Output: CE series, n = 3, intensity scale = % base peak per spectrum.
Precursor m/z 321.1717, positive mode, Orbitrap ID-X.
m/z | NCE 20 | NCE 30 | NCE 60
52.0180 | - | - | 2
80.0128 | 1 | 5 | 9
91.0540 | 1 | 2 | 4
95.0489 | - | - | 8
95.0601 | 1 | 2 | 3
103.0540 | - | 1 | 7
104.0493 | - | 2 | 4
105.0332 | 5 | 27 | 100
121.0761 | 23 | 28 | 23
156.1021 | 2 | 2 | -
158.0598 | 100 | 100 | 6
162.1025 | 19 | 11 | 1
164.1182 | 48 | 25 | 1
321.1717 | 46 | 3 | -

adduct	[M+H]+
formula	C19H20N4O
smiles	c1ccc(-c2oncc2CN2CCN(c3ccccn3)CC2)cc1
name	1-[(5-PHENYL-1,2-OXAZOL-4-YL)METHYL]-4-(PYRIDIN-2-YL)PIPERAZINE
